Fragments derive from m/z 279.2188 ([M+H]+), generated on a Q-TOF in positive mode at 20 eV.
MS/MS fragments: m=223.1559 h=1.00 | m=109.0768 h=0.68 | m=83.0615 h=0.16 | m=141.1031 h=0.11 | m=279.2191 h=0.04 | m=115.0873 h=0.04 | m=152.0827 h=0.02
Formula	C15H26N4O
Smiles	CC(C=C)NC(=O)NC(C)c1cn(C(C)(C)C)nc1C
Name	3-(but-3-en-2-yl)-1-[1-(1-tert-butyl-3-methyl-1H-pyrazol-4-yl)ethyl]urea
